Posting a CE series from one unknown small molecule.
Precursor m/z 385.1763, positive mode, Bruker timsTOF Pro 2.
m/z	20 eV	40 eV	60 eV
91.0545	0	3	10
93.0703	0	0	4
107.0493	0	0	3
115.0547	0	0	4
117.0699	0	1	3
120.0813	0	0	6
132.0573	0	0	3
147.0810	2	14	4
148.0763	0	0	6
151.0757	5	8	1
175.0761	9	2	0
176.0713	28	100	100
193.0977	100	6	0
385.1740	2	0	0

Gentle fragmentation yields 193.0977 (C10H13N2O2+) as the main ion, while stronger fragmentation makes 176.0713 (C10H10NO2+) the main ion.
1. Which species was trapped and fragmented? [M+H]+
2. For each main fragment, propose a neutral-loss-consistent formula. 193.0977 C10H13N2O2+, 176.0713 C10H10NO2+, 147.0810 C10H11O+, 91.0545 C7H7+
3. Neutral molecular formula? C21H24N2O5
4. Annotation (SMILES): COc1cccc(C(C)(CC(=O)O)NC(=O)c2cc3c([nH]c2=O)CCCC3)c1
